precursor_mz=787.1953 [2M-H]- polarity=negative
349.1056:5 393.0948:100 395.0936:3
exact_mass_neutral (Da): 394.1021
Formula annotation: C18H22N2O4S2
Instrument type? Bruker timsTOF Pro 2
Which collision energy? 20 eV
CCS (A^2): 258.0
